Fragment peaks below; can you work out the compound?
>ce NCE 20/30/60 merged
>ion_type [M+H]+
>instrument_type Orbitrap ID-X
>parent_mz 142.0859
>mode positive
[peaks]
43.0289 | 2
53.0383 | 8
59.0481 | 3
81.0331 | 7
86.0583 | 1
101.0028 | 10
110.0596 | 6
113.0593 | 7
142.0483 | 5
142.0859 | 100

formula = C7H11NO2
smiles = C1CC=C(C(=O)OC)CN1
name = Guvacoline
main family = Arecaceae
